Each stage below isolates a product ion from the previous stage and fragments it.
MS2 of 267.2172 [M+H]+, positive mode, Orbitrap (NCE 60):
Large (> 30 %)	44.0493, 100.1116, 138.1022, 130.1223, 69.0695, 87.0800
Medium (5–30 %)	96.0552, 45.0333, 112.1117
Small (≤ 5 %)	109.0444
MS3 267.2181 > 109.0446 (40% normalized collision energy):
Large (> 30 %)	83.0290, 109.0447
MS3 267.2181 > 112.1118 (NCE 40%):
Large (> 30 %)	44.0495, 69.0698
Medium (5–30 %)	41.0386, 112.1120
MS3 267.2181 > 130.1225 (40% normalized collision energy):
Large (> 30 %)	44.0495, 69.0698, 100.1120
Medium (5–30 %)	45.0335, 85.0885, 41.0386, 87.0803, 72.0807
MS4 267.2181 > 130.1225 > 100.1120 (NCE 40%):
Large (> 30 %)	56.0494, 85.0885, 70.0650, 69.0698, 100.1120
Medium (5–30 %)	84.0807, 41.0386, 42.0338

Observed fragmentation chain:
C14H27N4O+ -(C7H13N3O)-> C7H14N+
C14H27N4O+ -(C7H11N3)-> C7H16NO+ -(CH2O)-> C6H14N+
Formula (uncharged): C14H26N4O
Annotation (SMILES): CC(N(C)Cc1nnc2n1CCCCC2)C(C)(C)O
